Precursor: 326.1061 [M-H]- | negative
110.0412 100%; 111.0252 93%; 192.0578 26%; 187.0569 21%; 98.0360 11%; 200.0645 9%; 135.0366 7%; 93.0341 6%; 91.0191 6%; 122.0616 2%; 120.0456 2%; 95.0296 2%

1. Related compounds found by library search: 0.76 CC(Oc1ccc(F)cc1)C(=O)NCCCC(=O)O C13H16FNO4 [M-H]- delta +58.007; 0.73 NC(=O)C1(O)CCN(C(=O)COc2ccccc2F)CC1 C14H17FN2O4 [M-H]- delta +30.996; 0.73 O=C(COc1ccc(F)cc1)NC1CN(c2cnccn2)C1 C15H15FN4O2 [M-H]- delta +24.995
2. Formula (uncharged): C16H14FN5O2
3. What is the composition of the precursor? C16H13FN5O2-
4. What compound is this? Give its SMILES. O=C(Cn1cnnn1)NCc1ccccc1Oc1ccccc1F
5. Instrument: Bruker timsTOF Pro 2
6. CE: 40 eV
7. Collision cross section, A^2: 176.7
